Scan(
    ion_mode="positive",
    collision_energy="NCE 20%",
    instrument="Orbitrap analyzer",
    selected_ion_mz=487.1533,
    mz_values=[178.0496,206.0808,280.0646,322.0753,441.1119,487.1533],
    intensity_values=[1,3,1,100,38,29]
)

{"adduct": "[M+H]+", "candidate_formulas": "C18H32Cl2N4O5S (-2.1 ppm), C16H26Cl2F2N8O3 (-2.6 ppm), C25H22N6O3S (-2.9 ppm); 207 CHNOPSFCl formulas within 5 ppm", "formula": "C25H22N6O3S", "fragments": "441.1119 C23H17N6O2S+, 322.0753 C16H12N5OS+, 206.0808 C11H12NO3+", "neutral_losses": "C2H6O (ethanol) to 441.1119", "smiles": "CCOC(=O)c1ccccc1NC(=O)CSc1nnc2c3cc(-c4ccc(C)cc4)nn3ccn12"}
